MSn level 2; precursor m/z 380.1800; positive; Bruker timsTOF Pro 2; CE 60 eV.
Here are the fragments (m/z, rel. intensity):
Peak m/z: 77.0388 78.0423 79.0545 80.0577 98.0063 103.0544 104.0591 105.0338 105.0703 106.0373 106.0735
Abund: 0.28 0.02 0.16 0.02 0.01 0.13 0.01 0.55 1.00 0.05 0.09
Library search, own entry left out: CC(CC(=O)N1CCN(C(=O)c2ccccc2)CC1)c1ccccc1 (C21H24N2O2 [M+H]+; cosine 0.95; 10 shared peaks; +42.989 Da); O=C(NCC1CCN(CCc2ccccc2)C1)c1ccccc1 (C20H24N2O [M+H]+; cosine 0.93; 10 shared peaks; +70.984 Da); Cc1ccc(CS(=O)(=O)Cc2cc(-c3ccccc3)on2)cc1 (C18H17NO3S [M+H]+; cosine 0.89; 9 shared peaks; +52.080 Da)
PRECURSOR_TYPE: [M+H]+
Suggest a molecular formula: C22H25N3OS
Main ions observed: 105.0703 C8H9+, 105.0338 C7H5O+, 103.0544 C8H7+, 79.0545 C6H7+, 77.0388 C6H5+
Molecular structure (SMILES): CCN(Cc1csc(CNC(=O)c2ccccc2)n1)Cc1ccccc1C
Compound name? N-{[4-({ethyl[(2-methylphenyl)methyl]amino}methyl)-1,3-thiazol-2-yl]methyl}benzamide
